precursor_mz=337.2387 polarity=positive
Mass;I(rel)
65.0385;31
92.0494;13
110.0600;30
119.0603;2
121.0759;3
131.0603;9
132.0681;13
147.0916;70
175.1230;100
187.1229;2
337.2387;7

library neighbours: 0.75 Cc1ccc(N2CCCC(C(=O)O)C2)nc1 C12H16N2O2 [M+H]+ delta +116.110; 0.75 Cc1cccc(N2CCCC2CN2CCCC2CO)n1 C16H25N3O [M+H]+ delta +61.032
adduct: [M+H]+
neutral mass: 336.2314
candidate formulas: C21H28N4 (+0.1 ppm), C11H26F2N10 (+1.3 ppm), C20H32O4 (+4.1 ppm); 8 CHNOPSFCl formulas within 5 ppm
formula: C21H28N4
smiles: C(c1cccnc1N1CCCCC1)N1CCN(c2ccccc2)CC1
instrument: Orbitrap ID-X, MSn scans merged into one pseudo-MS2
collision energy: stepped or merged NCE 15/20/40/60
